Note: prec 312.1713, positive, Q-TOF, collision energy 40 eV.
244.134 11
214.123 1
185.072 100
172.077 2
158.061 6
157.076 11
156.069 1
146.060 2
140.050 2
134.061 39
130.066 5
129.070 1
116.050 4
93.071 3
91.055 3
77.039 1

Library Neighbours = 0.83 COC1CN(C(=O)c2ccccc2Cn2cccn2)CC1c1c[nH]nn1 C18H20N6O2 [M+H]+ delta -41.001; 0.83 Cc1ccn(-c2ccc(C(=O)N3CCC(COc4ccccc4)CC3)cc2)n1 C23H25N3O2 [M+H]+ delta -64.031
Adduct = [M+H]+
Candidate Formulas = C18H21N3O2 (+2.1 ppm), C8H22FN9OS (-3.8 ppm), C16H20F3N3 (+9.9 ppm); 26 CHNOPSFCl formulas within 10 ppm
Formula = C18H21N3O2
Fragments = 244.134 C15H18NO2+, 185.072 C11H9N2O+, 157.076 C10H9N2+, 134.061 C8H8NO+, 116.050 C8H6N+
Groups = amide, alcohol, benzene ring, pyrrolidine, pyrazole
Smiles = O=C(c1ccccc1Cn1cccn1)N1C2CCC1C(CO)C2
